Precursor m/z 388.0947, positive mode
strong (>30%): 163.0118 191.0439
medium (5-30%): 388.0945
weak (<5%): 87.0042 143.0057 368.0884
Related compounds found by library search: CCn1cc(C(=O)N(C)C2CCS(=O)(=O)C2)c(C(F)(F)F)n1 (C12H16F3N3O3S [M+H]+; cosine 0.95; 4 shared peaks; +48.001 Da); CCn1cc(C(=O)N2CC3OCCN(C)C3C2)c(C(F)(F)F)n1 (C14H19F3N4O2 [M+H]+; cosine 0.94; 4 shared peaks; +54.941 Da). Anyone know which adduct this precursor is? [M+H]+. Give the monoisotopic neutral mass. 387.0864. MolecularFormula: C16H16F3N3O3S. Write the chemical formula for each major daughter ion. 368.0884 C16H16F2N3O3S+; 163.0118 C5H2F3N2O+; 143.0057 C5HF2N2O+. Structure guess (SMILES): CCn1ncc(C(=O)N2CCS(=O)(=O)c3ccccc3C2)c1C(F)(F)F. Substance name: 4-[1-ethyl-5-(trifluoromethyl)-1H-pyrazole-4-carbonyl]-2,3,4,5-tetrahydro-1lambda6,4-benzothiazepine-1,1-dione. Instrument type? Bruker timsTOF Pro 2. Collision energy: 20/40/60 eV combined. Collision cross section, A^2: 180.0.
